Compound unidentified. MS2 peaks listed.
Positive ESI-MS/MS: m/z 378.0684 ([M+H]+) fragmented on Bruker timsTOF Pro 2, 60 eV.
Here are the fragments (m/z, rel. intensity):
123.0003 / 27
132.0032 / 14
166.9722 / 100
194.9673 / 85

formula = C17H16ClN3O3S
groups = amide; methoxy; benzene ring; pyrrolidine; thiophene; aryl chloride
smiles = COC1CC(c2nnc(C)o2)N(C(=O)c2sc3ccccc3c2Cl)C1
